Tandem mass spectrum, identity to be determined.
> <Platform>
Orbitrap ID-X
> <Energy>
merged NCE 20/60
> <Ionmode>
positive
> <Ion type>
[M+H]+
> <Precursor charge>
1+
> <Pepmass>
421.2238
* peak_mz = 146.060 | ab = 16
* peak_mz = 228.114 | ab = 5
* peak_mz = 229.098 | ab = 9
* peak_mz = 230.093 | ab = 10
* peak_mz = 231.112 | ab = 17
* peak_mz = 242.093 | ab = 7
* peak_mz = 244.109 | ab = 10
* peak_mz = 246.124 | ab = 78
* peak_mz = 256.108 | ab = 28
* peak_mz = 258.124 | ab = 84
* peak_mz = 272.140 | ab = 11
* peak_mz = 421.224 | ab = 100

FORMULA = C24H28N4O3
SMILES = COc1cc2nc(C3CC3)nc(N3CCN(c4ccccc4OC)CC3)c2cc1OC
